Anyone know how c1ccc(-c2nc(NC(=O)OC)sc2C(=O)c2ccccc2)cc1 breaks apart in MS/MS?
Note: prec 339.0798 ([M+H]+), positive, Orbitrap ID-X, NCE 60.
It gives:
Large, > 30 %: [105.033 [C7H5O+], 229.007 [C11H5N2O2S+]]
Medium, 5–30 %: [77.038 [C6H5+], 95.049, 133.011, 157.040, 161.006, 173.017 [C9H5N2S+], 307.054 [C17H11N2O2S+]]
Small, ≤ 5 %: [53.038, 130.029, 164.017, 201.012 [C10H5N2OS+]]
